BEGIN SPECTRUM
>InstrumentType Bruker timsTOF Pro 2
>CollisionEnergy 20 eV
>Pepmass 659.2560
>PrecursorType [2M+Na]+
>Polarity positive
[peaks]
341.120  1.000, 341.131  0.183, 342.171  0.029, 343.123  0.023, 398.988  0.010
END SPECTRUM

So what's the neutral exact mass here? 318.1326
Formula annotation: C13H20F2N4OS
What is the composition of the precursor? C26H40F4N8NaO2S2+
